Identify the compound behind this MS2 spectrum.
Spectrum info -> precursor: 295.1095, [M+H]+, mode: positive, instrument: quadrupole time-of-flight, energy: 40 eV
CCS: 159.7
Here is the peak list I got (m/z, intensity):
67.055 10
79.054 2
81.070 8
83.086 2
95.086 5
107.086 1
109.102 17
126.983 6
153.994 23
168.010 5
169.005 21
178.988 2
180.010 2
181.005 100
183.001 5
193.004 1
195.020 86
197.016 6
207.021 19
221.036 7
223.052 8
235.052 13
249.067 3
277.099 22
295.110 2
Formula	C12H17F3N2OS
Smiles	CC1(C)CC(O)CCN(c2ncc(C(F)(F)F)s2)C1
